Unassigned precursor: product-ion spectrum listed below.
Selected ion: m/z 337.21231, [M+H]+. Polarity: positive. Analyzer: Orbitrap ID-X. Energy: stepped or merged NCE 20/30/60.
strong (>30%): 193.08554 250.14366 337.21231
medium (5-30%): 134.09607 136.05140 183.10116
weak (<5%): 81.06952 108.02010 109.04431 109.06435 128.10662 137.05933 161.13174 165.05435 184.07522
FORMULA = C18H28N2O4
SMILES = CCOc1cc(OCC)cc(C(=O)NCCCN2CCOCC2)c1
NAME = 3,5-diethoxy-N-(3-morpholin-4-ylpropyl)benzamide
